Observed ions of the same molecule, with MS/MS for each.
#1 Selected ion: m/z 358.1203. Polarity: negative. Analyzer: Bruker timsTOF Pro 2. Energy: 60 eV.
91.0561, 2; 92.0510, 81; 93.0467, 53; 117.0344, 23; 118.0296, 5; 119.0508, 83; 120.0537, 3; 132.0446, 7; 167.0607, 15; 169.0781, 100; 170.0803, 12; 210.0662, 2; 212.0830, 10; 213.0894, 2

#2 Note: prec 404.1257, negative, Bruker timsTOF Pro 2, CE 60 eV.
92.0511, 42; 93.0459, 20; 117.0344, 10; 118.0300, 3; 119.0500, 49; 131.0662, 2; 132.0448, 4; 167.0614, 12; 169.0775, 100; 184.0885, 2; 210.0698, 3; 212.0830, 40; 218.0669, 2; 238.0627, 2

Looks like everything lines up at 359.1276 from 358.1203 as [M-H]-; 359.1275 from 404.1257 as [M+HCOO]- neutral.
Elemental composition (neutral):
C21H17N3O3
Assign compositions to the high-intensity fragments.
from the [M-H]- precursor, 169.0781 C11H9N2-, 119.0508 C8H7O-, 117.0344 C8H5O-, 93.0467 C5H5N2-, 92.0510 C6H6N-
Annotation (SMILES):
O=C(Nc1ccncc1)c1cccc(NC(=O)C2Cc3ccccc3O2)c1
Name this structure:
N-{3-[(pyridin-4-yl)carbamoyl]phenyl}-2,3-dihydro-1-benzofuran-2-carboxamide
